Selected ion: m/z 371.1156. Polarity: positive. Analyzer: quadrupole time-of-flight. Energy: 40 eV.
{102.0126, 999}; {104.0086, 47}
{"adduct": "[M+H]+", "candidate_formulas": "C16H17F3N4OS (+2.2 ppm), C18H18N4O3S (-4.4 ppm), C13H23F5O2S2 (+6.4 ppm); 126 CHNOPSFCl formulas within 10 ppm", "formula": "C16H17F3N4OS", "smiles": "C(F)(F)(F)c1cccc(C2(CNC(=O)Nc3nncs3)CCCC2)c1"}
